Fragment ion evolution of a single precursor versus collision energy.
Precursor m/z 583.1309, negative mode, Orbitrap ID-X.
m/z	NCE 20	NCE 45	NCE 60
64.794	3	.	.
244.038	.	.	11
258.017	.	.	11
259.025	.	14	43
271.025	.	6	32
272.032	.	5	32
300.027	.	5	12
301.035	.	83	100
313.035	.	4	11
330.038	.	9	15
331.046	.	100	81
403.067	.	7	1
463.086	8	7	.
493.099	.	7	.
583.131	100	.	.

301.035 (C15H9O7-) becomes the base peak at high energy, while 583.131 (C25H27O16-) holds that role at low energy.
Question: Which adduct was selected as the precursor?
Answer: [M-H]-
Question: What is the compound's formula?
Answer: C25H28O16
Question: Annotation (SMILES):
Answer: O=c1c2cc(OC3OC(CO)C(O)C(O)C3O)c(O)cc2oc2cc(O)c(C3OC(CO)C(O)C(O)C3O)c(O)c12
Question: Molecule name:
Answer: Neomangiferin
